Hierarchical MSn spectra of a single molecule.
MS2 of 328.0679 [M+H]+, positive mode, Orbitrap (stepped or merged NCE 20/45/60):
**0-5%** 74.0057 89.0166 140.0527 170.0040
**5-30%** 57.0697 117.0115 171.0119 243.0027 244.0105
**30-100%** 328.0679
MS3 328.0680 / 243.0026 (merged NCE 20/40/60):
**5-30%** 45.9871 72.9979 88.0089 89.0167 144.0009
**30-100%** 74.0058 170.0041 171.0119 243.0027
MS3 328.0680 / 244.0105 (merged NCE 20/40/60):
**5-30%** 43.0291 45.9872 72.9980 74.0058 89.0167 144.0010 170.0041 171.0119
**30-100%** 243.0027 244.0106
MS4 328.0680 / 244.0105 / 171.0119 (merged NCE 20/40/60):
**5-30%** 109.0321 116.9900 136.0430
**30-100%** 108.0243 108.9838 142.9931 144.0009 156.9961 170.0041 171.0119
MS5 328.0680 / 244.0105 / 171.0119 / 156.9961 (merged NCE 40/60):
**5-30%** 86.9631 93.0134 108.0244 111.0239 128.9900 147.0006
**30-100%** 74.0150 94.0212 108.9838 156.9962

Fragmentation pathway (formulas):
C14H16ClFN3OS+, minus C5H8O gives C9H8ClFN3S+
Which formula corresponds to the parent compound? C14H15ClFN3OS
Elucidated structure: CC(C)(C)C(=O)c1sc(Nc2ccc(F)c(Cl)c2)nc1N
